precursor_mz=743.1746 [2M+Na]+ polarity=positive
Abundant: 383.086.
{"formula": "C18H17FN2O3S", "instrument": "Bruker timsTOF Pro 2", "collision_energy": "stepped 20/40/60 eV", "ccs": "263.4"}
